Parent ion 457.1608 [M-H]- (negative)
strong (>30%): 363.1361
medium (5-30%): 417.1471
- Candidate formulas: C22H21F3N6O2 (+0.6 ppm), C20H26N8OS2 (+2.1 ppm), C23H30Cl2F2N2O (-4.9 ppm); 135 CHNOPSFCl formulas within 5 ppm
- Which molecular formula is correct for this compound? C22H21F3N6O2
- Major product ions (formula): 417.1471 C22H18FN6O2-
- What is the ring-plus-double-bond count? 14
- Which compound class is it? Anilides
- Structure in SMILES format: C=CC(=O)Nc1cc(C)ccc1Nc1nc(Nc2cc(OC)ncc2C)ncc1C(F)(F)F
- Which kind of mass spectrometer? Orbitrap ID-X
- Collision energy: NCE 30
